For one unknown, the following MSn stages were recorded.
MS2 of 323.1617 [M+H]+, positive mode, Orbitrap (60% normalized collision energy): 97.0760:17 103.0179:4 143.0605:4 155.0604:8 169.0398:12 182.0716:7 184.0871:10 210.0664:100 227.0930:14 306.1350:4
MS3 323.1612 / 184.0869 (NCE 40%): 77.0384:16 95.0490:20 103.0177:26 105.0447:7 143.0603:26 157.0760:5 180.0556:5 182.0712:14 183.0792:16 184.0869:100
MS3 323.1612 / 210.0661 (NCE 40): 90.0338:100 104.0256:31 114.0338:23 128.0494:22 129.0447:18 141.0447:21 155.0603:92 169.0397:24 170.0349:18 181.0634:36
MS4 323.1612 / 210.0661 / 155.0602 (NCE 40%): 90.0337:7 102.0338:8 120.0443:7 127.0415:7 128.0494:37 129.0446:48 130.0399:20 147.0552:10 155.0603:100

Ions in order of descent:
C17H19N6O+, minus C6H9N3O gives C11H10N3+
C17H19N6O+, minus C5H11N3 gives C12H8N3O+, minus C2HNO gives C10H7N2+
FORMULA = C17H18N6O
SMILES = Cc1cc(Nc2ccc(C(N)=O)cc2)nc(-n2nc(C)cc2C)n1
